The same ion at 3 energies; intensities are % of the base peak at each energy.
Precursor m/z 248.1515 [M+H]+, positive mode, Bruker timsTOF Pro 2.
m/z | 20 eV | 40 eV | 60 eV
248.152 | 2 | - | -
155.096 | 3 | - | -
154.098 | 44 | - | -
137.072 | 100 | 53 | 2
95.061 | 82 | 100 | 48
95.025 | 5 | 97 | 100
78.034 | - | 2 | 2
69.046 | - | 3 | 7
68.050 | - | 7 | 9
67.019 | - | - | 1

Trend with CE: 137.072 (C7H9N2O+) dominant early, 95.025 (C4H3N2O+) dominant late.
- Determine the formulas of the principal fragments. 154.098 C7H12N3O+, 137.072 C7H9N2O+, 95.061 C5H7N2+, 95.025 C4H3N2O+
- Based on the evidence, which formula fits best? C12H17N5O
- Please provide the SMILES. CC(NC(=O)c1ccn(C(C)C)n1)c1cc[nH]n1
